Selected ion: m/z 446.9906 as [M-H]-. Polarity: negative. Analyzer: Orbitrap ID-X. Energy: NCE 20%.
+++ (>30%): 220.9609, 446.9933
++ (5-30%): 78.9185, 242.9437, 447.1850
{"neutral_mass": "447.9980", "formula": "C20H17BrO5S", "fragments": "78.9185 Br-", "diagnostic_ions": "78.9185 = bromide", "smiles": "COc1ccc(C(=O)CS(=O)(=O)c2ccc(Br)c3ccccc23)cc1OC"}
